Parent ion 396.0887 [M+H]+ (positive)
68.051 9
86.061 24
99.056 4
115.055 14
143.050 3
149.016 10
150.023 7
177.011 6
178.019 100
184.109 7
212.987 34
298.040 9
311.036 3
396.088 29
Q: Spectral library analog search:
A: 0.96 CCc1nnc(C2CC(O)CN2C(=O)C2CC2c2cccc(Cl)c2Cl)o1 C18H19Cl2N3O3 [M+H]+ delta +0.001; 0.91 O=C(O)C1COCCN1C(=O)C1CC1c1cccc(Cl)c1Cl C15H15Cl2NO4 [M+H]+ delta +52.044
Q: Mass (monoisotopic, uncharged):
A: 395.0803
Q: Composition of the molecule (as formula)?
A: C18H19Cl2N3O3
Q: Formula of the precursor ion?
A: C18H20Cl2N3O3+
Q: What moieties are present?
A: amide, alcohol, benzene ring, pyrrolidine, aryl chloride
Q: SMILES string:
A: CCc1nnc(C2CC(O)CN2C(=O)C2CC2c2ccc(Cl)cc2Cl)o1
Q: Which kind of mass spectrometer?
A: Bruker timsTOF Pro 2
Q: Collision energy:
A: stepped 20/40/60 eV
Q: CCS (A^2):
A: 193.1
